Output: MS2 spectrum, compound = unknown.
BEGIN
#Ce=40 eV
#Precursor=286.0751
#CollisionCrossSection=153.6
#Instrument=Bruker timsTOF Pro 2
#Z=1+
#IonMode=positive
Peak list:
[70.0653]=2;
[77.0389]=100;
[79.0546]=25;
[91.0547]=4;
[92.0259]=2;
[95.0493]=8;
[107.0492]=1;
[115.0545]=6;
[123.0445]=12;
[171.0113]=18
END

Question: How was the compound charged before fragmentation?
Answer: [M+H]+
Question: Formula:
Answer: C12H15NO5S
Question: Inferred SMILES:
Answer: C=CCN(CC(=O)O)S(=O)(=O)c1ccccc1OC
